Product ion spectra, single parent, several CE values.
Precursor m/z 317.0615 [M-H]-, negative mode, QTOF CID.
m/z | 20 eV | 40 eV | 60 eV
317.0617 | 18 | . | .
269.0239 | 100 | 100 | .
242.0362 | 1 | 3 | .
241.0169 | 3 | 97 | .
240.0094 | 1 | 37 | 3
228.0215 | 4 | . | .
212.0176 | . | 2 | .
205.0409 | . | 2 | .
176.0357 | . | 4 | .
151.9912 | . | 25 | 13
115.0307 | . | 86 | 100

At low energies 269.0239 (C13H6ClN4O-) dominates the spectrum; 115.0307 (C7H3N2-) does so at high energies.
1. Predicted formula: C15H12ClFN4O
2. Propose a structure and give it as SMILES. CCn1nnc2cc(C(=O)Nc3cccc(Cl)c3F)ccc21
